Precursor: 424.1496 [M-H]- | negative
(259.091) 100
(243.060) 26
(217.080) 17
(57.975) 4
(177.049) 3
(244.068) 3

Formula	C23H24FN3O2S
Fragments	259.091 C14H15N2OS-, 243.060 C13H11N2OS-, 217.080 C12H13N2S-, 177.049 C9H9N2S-
Smiles	CCc1c(C#N)c(SCCC(=O)Nc2ccc(F)cc2)nc2c1C(=O)CC(C)(C)C2
Instrument	Orbitrap ID-X
Collision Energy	NCE 60%
